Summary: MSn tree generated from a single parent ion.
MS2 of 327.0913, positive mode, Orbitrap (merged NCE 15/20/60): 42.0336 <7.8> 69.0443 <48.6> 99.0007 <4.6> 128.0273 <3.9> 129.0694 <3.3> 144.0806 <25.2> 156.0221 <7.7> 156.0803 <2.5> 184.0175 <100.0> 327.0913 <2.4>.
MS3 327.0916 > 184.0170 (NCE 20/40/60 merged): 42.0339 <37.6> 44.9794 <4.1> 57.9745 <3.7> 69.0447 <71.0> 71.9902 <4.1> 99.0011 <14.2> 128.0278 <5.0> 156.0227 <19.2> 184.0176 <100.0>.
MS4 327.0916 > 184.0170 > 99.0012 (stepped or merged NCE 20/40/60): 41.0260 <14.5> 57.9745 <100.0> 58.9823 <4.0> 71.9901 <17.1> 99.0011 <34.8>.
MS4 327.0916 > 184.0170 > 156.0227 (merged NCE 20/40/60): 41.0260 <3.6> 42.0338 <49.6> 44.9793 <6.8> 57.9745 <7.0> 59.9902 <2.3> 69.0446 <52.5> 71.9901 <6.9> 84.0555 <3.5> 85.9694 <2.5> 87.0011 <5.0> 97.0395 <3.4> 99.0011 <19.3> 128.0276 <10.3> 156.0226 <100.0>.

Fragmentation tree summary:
C16H15N4O2S+ -(C10H9N)-> C6H6N3O2S+ -(CO)-> C5H6N3OS+
{"adduct": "[M+H]+", "formula": "C16H14N4O2S", "smiles": "Cc1n[nH]c(SCC(=O)Nc2ccc3ccccc3c2)nc1=O"}
